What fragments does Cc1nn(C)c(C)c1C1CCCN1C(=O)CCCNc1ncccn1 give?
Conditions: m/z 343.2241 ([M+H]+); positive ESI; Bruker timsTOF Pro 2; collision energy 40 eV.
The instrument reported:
dominant [over 30%]: 164.0828 [C8H10N3O+]
intermediate [5 to 30%]: 96.0564 [C4H6N3+],136.0874 [C7H10N3+],146.0724 [C8H8N3+],163.1237 [C10H15N2+]
minor [up to 5%]: 70.0655 [C4H8N+],108.0566 [C5H6N3+],180.1499 [C10H18N3+]
